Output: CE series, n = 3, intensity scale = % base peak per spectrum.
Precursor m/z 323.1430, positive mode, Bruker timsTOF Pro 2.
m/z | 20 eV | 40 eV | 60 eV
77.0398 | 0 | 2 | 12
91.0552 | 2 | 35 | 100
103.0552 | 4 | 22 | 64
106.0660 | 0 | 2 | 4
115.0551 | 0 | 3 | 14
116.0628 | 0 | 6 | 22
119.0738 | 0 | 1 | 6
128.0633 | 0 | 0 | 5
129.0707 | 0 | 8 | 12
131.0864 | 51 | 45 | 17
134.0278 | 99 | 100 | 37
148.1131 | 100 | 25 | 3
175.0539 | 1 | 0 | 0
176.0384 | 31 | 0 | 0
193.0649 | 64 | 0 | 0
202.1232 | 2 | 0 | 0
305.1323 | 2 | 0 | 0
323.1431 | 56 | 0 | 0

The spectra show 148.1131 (C10H14N+) as the strongest signal at low energy, with 91.0552 (C7H7+) taking its place at high energy.
What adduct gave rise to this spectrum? [M+H]+. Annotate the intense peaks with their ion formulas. 176.0384 C6H10NO3S+, 148.1131 C10H14N+, 134.0278 C4H8NO2S+, 131.0864 C10H11+, 129.0707 C10H9+, 116.0628 C9H8+, 115.0551 C9H7+, 103.0552 C8H7+. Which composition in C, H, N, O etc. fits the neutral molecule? C16H22N2O3S. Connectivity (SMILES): O=C(CCN1CCCS1(=O)=O)NCC1(c2ccccc2)CC1.
